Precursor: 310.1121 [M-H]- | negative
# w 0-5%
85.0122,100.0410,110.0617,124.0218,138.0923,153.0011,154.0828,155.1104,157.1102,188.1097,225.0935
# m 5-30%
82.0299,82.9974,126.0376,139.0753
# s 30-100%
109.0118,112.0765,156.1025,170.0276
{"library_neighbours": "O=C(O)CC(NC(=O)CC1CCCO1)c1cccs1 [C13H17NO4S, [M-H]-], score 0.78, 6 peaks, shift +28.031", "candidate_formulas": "C15H21NO4S (+0.8 ppm), C18H18ClN3 (+1.5 ppm), C8H18F5N5S (-3.0 ppm); 35 CHNOPSFCl formulas within 10 ppm", "formula": "C15H21NO4S", "fragments": "170.0276 C7H8NO2S-; 156.1025 C8H14NO2-; 126.0376 C6H8NS-; 112.0765 C6H10NO-; 109.0118 C6H5S-", "smiles": "CC1CCC(CCC(=O)NC(CC(=O)O)c2cccs2)O1", "instrument": "Bruker timsTOF Pro 2", "collision_energy": "40 eV", "ccs": "176.5"}
